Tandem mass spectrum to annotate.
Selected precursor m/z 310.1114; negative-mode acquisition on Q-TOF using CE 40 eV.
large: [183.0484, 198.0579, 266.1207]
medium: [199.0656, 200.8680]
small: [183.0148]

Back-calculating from [M-H]-, 310.1114 + 1.0073 yields a neutral mass of 311.1187 Da.
Mass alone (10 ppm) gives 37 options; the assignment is C15H21NO4S, error -1.5 ppm, RDBE 6.
Going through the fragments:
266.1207 C14H20NO2S-, loss of carbon dioxide (CO2)
199.0656 C9H13NO2S-, loss of C6H7O2
198.0579 C9H12NO2S-, loss of C6H8O2
183.0484 C9H11O2S-, loss of C6H9NO2
We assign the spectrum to 2-{1-[4-(propan-2-yl)benzenesulfonyl]pyrrolidin-2-yl}acetic acid, formula C15H21NO4S, SMILES c1cc(S(=O)(=O)N2CCCC2CC(=O)O)ccc1C(C)C.
